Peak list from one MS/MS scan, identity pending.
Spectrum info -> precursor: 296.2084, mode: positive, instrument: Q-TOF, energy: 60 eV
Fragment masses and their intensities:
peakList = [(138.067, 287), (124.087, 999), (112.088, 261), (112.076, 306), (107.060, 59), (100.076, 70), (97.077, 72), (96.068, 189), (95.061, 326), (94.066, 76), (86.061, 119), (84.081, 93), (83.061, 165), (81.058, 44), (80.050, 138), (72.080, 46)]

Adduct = [M+H]+
Precursor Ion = C14H26N5O2+
Formula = C14H25N5O2
Rdbe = 5
Groups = amide, tertiary amine, morpholine, pyrazole
Smiles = Cc1cc(NC(=O)CN2CCOC(CN(C)C)C2)n(C)n1
